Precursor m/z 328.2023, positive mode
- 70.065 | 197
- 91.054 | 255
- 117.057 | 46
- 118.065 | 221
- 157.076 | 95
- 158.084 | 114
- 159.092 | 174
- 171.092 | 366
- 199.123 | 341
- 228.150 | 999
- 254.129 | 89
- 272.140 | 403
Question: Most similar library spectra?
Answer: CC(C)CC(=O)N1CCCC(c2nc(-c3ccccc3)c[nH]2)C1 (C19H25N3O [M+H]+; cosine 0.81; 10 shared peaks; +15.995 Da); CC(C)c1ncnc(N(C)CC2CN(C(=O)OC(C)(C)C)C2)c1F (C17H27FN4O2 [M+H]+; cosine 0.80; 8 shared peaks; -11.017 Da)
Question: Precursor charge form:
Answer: [M+H]+
Question: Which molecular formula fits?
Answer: C19H25N3O2
Question: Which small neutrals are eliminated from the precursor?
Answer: C4H8 (butene) to 272.140, C5H8O2 (a Boc group, as isobutene + CO2) to 228.150
Question: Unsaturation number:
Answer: 9
Question: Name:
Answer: tert-Butyl 3-(4-phenyl-1H-imidazol-2-yl)piperidine-1-carboxylate
Question: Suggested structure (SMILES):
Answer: CC(C)(C)OC(=O)N1CCCC(c2ncc(-c3ccccc3)[nH]2)C1
Question: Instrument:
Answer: Orbitrap ID-X, MSn scans merged into one pseudo-MS2
Question: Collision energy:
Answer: merged NCE 15/20/30/40/60
